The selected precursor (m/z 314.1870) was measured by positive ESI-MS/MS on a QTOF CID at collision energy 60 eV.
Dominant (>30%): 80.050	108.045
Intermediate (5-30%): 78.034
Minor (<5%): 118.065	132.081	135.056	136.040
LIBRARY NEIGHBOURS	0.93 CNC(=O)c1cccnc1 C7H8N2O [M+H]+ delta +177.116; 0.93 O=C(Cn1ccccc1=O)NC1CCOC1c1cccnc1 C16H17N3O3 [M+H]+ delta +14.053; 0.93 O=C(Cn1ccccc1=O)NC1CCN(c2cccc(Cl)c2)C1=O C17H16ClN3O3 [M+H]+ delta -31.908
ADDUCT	[M+H]+
CANDIDATE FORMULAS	C13H26F3N3S (-0.7 ppm), C18H23N3O2 (+2.2 ppm), C13H29FNO4P (-6.7 ppm); 25 CHNOPSFCl formulas within 10 ppm
FORMULA	C18H23N3O2
FRAGMENTS	108.045 C6H6NO+, 80.050 C5H6N+, 78.034 C5H4N+
SMILES	CCN(CCNC(=O)Cn1ccccc1=O)c1ccccc1C
